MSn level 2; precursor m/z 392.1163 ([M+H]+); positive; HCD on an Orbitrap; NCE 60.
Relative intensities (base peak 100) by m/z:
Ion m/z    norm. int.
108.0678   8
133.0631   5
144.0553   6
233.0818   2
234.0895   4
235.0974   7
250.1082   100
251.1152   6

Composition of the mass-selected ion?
C20H18N5O2S+
Top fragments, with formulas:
250.1082 C14H12N5+, 235.0974 C14H11N4+, 108.0678 C6H8N2+
If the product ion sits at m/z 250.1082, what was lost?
C6H6O2S
Give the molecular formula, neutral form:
C20H17N5O2S
Propose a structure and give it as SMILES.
Nc1ccc(Nc2nc3ccccc3nc2NS(=O)(=O)c2ccccc2)cc1
